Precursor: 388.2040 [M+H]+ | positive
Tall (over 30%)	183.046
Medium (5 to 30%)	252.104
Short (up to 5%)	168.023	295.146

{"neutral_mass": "387.1958", "formula": "C21H26FN3O3", "precursor_ion": "C21H27FN3O3+", "smiles": "COc1ccc(F)c(C(=O)NC2CCN(CCc3ccncc3)CC2)c1OC", "name": "6-fluoro-2,3-dimethoxy-N-{1-[2-(pyridin-4-yl)ethyl]piperidin-4-yl}benzamide", "instrument": "Bruker timsTOF Pro 2", "collision_energy": "40 eV", "ccs": "189.5"}
